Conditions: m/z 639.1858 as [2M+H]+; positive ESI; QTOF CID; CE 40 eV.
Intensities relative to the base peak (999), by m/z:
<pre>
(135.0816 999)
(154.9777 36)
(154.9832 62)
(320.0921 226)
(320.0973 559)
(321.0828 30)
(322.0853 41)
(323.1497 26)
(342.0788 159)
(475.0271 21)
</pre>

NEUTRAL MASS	319.0878
FORMULA	C16H17NO4S
PRECURSOR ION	C32H35N2O8S2+
GROUPS	carboxylic acid; amide; methoxy; benzene ring; thiophene
SMILES	C(Cc1ccccc1OC)N(C)C(=O)c1ccc(C(=O)O)s1
NAME	5-{[2-(2-methoxyphenyl)ethyl](methyl)carbamoyl}thiophene-2-carboxylic acid
